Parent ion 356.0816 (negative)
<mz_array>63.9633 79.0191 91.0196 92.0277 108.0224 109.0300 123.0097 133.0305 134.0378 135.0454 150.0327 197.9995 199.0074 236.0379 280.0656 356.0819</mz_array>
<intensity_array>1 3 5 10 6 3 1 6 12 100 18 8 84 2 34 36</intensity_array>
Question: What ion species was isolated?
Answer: [M-H]-
Question: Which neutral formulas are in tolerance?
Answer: C13H19ClF3N3OS (-0.2 ppm), C11H16ClN9OS (+0.5 ppm), C15H19NO7S (+1.8 ppm), C15H20Cl2F3NO (+4.1 ppm); 103 CHNOPSFCl formulas within 10 ppm
Question: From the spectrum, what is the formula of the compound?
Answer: C15H19NO7S
Question: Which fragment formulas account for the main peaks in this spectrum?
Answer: 280.0656 C13H14NO4S-; 199.0074 C8H7O4S-; 135.0454 C8H7O2-
Question: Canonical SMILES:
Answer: c12c(cccc1S(=O)(=O)N1CCCC1(COC)C(=O)O)OCCO2
Question: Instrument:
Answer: Bruker timsTOF Pro 2
Question: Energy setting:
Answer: stepped 20/40/60 eV
Question: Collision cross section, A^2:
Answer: 171.0
